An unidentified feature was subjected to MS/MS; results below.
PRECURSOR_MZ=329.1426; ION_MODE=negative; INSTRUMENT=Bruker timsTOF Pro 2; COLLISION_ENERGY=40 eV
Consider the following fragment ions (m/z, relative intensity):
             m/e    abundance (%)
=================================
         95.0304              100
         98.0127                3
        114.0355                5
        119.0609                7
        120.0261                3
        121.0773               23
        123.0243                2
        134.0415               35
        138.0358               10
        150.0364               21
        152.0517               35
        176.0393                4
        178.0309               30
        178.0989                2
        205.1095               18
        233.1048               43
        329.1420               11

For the [M-H]- case the neutral comes to 329.1426 + 1.0073 = 330.1499 Da.
How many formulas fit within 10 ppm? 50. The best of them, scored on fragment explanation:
C14H20F2N4O3 -1.4 ppm, 97%
C17H19FN4O2 +2.0 ppm, 100%
C15H24FN2O3P -3.0 ppm, 97%
C10H16F2N10O +6.7 ppm, 97%
The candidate C17H19FN4O2 wins on explained fragment intensity; error +2.0 ppm, RDBE 10.
Consistent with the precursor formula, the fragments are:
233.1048 C11H13N4O2-, loss of C6H5F
178.0309 C9H5FNO2-, loss of C8H13N3
152.0517 C8H7FNO-, loss of C9H11N3O
134.0415 C8H5FN-, loss of C9H13N3O2
95.0304 C6H4F-, loss of C11H14N4O2
Here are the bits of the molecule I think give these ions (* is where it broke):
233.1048 *C(=O)NCC(=O)NCc1cc2n(n1)CCCC2
178.0309 *C(=O)CNC(=O)c1ccc(F)cc1
152.0517 *CNC(=O)c1ccc(F)cc1
95.0304 *c1ccc(F)cc1
Best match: O=C(CNC(=O)c1ccc(F)cc1)NCc1cc2n(n1)CCCC2 [C17H19FN4O2]
